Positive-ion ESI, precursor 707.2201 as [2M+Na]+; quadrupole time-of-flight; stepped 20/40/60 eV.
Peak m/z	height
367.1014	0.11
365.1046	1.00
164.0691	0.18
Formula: C16H20ClFN2O3. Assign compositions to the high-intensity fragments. 164.0691 C7H11NNaO2+. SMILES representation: CC(=O)N1CCCC(O)(C(=O)N(C)Cc2c(F)cccc2Cl)C1.
